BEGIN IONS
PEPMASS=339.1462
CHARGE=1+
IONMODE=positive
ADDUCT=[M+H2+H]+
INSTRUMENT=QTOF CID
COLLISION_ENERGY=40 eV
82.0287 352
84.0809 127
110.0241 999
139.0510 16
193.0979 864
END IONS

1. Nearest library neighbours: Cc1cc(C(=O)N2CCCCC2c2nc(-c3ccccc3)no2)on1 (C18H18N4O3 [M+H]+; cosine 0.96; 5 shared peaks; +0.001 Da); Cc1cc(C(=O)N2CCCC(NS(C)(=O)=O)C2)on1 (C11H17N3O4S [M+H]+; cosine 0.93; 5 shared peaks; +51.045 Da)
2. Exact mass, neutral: 336.1241
3. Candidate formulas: C17H21ClN2O3 (-2.4 ppm), C12H23F3O5S (+4.3 ppm), C16H13FN8 (-4.3 ppm), C10H21ClN8OS (-4.4 ppm), C15H22F2O4S (+7.7 ppm); 65 CHNOPSFCl formulas within 10 ppm
4. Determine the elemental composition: C17H21ClN2O3
5. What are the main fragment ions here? 193.0979 C10H13N2O2+, 110.0241 C5H4NO2+, 84.0809 C5H10N+, 82.0287 C4H4NO+
6. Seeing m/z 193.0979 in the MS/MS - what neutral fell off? C7H11ClO
7. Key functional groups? amide; benzene ring; piperidine; morpholine; aryl chloride
8. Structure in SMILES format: O=C(c1ccccc1Cl)N1CCCC(C(=O)N2CCOCC2)C1
9. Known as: 4-[1-(2-chlorobenzoyl)piperidine-3-carbonyl]morpholine
